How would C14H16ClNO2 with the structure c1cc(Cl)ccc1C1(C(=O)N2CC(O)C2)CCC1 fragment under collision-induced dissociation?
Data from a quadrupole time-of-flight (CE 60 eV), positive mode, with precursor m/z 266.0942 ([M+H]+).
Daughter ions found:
MAJOR [30-100%]:
101.039, 102.046, 115.055, 116.062, 125.016, 137.016
